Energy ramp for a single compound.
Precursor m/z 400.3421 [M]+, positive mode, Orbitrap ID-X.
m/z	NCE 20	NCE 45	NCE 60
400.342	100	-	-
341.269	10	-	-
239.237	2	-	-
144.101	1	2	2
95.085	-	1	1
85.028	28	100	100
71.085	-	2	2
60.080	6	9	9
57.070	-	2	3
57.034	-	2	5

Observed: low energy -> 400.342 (C23H46NO4+) base peak; high energy -> 85.028 (C4H5O2+) base peak.
fragments	85.028 C4H5O2+
formula	C23H46NO4+
class	Fatty Acyls / Fatty acid esters
name	Palmitoylcarnitine
smiles	CCCCCCCCCCCCCCCC(=O)OC(CC(=O)O)C[N+](C)(C)C
main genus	Homo
